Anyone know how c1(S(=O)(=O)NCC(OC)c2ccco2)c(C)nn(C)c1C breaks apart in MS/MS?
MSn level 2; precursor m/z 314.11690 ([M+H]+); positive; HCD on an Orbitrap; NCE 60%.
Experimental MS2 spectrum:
High: m/z 56.04918 [C3H6N+]	110.08352 [C6H10N2+]
Mid: m/z 80.04908 [C5H6N+]	81.03312 [C5H5O+]	109.07570 [C6H9N2+]	111.09134 [C6H11N2+]	125.07063	173.03794 [C6H9N2O2S+]
